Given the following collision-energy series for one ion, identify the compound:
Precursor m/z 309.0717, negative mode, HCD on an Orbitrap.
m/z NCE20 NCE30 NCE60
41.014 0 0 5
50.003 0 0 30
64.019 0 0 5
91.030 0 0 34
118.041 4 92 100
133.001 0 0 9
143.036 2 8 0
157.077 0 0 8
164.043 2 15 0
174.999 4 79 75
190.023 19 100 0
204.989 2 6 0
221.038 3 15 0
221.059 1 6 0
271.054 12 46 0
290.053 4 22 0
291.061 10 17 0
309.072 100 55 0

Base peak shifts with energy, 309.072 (C12H8F3N6O-) first, then 118.041 (C6H4N3-) at the top of the ramp.
{"adduct": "[M-H]-", "fragments": "291.061 C12H6F3N6-; 271.054 C12H5F2N6-; 164.043 C5H5F3N3-; 118.041 C6H4N3-", "formula": "C12H9F3N6O", "smiles": "Cn1cc(NC(=O)c2ccc3nncn3c2)c(C(F)(F)F)n1"}
